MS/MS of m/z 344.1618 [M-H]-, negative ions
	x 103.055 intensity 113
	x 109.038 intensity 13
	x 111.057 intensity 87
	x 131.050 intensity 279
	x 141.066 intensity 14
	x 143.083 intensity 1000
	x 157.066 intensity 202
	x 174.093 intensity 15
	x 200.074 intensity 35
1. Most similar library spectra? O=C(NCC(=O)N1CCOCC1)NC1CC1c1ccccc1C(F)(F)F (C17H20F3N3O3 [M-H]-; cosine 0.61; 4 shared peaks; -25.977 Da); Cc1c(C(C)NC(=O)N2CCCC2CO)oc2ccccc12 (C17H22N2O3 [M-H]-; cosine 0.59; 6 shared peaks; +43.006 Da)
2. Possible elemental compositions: C18H23N3O4 (+0.6 ppm), C15H27ClF3NO2 (+2.4 ppm), C12H24N7O3P (+3.6 ppm), C14H29ClFNO5 (-8.0 ppm); 48 CHNOPSFCl formulas within 10 ppm
3. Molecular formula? C18H23N3O4
4. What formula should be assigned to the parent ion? C18H22N3O4-
5. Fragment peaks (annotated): 157.066 C11H9O-; 143.083 C6H11N2O2-; 131.050 C9H7O-; 111.057 C5H7N2O-; 103.055 C8H7-
6. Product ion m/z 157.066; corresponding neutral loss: C7H13N3O3
7. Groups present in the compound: lactam; methoxy; urea; benzene ring; furan
8. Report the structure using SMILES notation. COCCN1CN(C(=O)NC(C)c2oc3ccccc3c2C)CC1=O
9. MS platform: Bruker timsTOF Pro 2
10. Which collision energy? 40 eV
11. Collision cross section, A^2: 190.5
